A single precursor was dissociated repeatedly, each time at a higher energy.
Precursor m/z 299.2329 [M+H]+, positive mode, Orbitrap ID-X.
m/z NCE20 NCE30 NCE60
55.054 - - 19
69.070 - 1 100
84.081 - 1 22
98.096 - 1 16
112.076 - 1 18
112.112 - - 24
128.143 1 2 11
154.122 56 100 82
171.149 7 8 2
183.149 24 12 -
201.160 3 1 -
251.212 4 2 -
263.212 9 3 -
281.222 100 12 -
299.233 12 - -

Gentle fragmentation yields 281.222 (C16H29N2O2+) as the main ion, while stronger fragmentation makes 69.070 (C5H9+) the main ion.
Fragments: 281.222 C16H29N2O2+, 183.149 C10H19N2O+, 154.122 C9H16NO+, 128.143 C8H18N+, 112.112 C7H14N+, 112.076 C6H10NO+, 98.096 C6H12N+, 84.081 C5H10N+
Formula: C16H30N2O3
Smiles: C(=O)(NCCC1(O)CCOCC1)N1CCCC(C)(C)CC1
